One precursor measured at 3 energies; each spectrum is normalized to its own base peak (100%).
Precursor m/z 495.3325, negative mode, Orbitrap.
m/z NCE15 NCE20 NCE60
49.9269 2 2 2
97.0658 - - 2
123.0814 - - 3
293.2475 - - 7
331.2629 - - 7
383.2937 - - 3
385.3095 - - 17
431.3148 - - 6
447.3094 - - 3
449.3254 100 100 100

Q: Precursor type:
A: [M+HCOO]-
Q: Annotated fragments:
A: 449.3254 C27H45O5-, 385.3095 C26H41O2-
Q: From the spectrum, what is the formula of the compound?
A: C27H46O5
Q: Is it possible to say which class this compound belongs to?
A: Lipids and lipid-like molecules > Steroids and steroid derivatives > Bile acids, alcohols and derivatives
Q: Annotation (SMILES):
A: CCC1C(O)C2C(CC(O)C3(C)C(C(C)CC(C)C(=O)O)CCC23)C2(C)CCC(O)CC12
